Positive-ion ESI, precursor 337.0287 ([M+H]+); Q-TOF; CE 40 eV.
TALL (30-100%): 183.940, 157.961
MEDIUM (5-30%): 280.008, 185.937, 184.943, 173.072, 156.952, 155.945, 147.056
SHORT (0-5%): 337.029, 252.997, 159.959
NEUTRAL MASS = 336.0222
FORMULA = C13H13BrN4O2
SMILES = n1oc(C2CCN(C(=O)c3ccncc3Br)C2)nc1C
